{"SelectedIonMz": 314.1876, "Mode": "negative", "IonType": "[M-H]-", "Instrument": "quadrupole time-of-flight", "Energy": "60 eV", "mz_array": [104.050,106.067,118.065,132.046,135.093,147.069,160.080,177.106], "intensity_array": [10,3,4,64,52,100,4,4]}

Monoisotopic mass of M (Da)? 315.1947. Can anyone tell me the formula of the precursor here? C18H24N3O2-. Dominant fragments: 147.069 C9H9NO-; 135.093 C8H11N2-; 132.046 C8H6NO-; 118.065 C8H8N-; 104.050 C7H6N-. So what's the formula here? C18H25N3O2. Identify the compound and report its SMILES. CC(=O)Nc1ccc(CCNC(=O)NC(C2CC2)C2CC2)cc1.
